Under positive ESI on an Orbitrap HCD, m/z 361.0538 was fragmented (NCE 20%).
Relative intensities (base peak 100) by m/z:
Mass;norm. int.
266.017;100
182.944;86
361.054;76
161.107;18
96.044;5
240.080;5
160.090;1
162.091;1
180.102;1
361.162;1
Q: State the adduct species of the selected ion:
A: [M+H]+
Q: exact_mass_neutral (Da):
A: 360.0473
Q: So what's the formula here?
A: C17H17BrN2O2
Q: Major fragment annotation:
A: 266.017 C12H13BrNO+, 182.944 C7H4BrO+, 161.107 C10H13N2+, 96.044 C5H6NO+
Q: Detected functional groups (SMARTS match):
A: amide; benzene ring; pyridine; pyrrolidine; aryl bromide
Q: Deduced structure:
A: O=C(c1ccccc1Br)N1CCC(COc2ccccn2)C1
